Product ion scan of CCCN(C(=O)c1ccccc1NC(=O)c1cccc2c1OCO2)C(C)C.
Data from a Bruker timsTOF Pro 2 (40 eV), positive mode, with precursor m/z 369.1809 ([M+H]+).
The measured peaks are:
102.1283 8
146.0245 77
149.0240 63
268.0610 100
CCS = 187.7
